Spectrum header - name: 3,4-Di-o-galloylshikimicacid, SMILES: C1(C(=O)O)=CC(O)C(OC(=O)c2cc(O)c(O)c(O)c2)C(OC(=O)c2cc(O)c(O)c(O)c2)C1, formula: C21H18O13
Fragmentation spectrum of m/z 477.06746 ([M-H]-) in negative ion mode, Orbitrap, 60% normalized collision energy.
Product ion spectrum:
             m/z (Th)    Relative intensity                   Ion
             81.03432                  0.03                C5H5O-
             93.03436                  0.09                C6H5O-
             97.02927                  0.03               C5H5O2-
            111.04500                  0.03               C6H7O2-
            124.01648                  0.06               C6H4O3-
            125.02419                  1.00               C6H5O3-
            137.02434                  0.04               C7H5O3-
            169.01417                  0.32               C7H5O5-
